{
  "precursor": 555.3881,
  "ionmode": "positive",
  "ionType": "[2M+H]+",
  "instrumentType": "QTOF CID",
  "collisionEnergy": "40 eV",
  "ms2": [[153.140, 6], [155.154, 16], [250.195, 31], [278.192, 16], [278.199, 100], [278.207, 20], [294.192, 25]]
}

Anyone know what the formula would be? C14H23N5O. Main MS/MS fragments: 278.199 C14H24N5O+; 155.154 C9H19N2+; 153.140 C9H17N2+. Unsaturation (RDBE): 6. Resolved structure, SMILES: CN1CCCC2CN(C(=O)Cc3cnnn3C)CCC21.
